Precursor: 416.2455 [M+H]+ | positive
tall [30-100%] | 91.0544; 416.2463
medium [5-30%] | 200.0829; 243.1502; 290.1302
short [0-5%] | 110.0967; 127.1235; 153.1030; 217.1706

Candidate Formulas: C15H38N5O4PS (0.0 ppm), C25H29N5O (+2.4 ppm), C19H31F2N5O3 (-3.1 ppm), C22H35F2NO2S (+6.2 ppm), C19H34ClN5O3 (+7.7 ppm); 62 CHNOPSFCl formulas within 10 ppm
Formula: C25H29N5O
Precursor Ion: C25H30N5O+
Name: 7-benzyl-N-(1-methyl-3-phenyl-1H-pyrazol-4-yl)-2,7-diazaspiro[4.4]nonane-2-carboxamide
Smiles: Cn1cc(NC(=O)N2CCC3(CCN(Cc4ccccc4)C3)C2)c(-c2ccccc2)n1
Instrument: Bruker timsTOF Pro 2
Collision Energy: stepped 20/40/60 eV
Ccs: 198.3
